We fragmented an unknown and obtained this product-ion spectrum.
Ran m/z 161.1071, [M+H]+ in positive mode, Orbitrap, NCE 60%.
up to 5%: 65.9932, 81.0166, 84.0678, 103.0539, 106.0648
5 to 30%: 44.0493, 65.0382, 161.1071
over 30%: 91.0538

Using [M+H]+, the arithmetic 161.1071 - 1.0073 gives 160.0998 Da for M.
Formula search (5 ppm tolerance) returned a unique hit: C10H12N2 [-1.4 ppm; RDBE 6].
Fragment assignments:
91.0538 C7H7+, loss of C3H6N2; benzyl/tropylium
44.0493 C2H6N+, loss of C8H7N
Fragment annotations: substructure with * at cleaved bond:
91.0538 *Cc1ccccc1
Predicted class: Benzenoids > Benzene and substituted derivatives
The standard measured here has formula C10H12N2 and structure c1ccc(CC2=NCCN2)cc1.
